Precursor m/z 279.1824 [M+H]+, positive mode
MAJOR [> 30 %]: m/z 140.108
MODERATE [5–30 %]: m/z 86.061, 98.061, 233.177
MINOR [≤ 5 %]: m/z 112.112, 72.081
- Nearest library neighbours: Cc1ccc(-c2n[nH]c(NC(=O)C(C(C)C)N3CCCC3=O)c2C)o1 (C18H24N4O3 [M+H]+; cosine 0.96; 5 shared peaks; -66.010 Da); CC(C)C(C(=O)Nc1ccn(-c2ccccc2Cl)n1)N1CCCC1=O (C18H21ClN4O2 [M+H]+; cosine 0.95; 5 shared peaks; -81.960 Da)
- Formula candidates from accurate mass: C14H22N4O2 (+3.0 ppm), C9H23ClN8 (+6.1 ppm), C13H26O6 (+7.9 ppm); 9 CHNOPSFCl formulas within 10 ppm
- Formula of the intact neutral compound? C14H22N4O2
- Fragment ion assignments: 233.177 C13H21N4+; 140.108 C8H14NO+; 98.061 C5H8NO+; 86.061 C4H8NO+
- Compute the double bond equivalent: 6
- Any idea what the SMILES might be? Cc1cc(NC(=O)C(C(C)C)N2CCCC2=O)nn1C
- MS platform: Bruker timsTOF Pro 2
- Collision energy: 40 eV
- CCS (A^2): 166.7
